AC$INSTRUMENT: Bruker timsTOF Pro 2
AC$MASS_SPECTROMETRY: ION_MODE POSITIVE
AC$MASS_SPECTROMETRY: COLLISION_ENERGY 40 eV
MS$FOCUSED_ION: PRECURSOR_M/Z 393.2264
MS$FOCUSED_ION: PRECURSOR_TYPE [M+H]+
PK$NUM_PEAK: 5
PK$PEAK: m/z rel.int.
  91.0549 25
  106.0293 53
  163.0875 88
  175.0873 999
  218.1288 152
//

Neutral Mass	392.2212
Precursor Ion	C23H29N4O2+
Fragments	218.1288 C12H16N3O+; 175.0873 C10H11N2O+; 163.0875 C9H11N2O+; 106.0293 C6H4NO+
Diagnostic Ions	91.0549 = benzyl/tropylium
Formula	C23H28N4O2
Rdbe	12
Groups	amide; tertiary amine; benzene ring; pyridine
Name	N-benzyl-N-cyclopropyl-2-[4-(pyridine-4-carbonyl)-1,4-diazepan-1-yl]acetamide
Smiles	O=C(c1ccncc1)N1CCCN(CC(=O)N(Cc2ccccc2)C2CC2)CC1
